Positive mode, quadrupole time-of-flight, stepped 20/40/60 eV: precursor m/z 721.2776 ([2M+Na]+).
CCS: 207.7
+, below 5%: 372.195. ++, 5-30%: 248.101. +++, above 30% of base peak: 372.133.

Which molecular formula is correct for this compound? C20H19N3O3
Structure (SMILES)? CCNC(=O)c1cccc(NC(=O)Cn2ccc(=O)c3ccccc32)c1
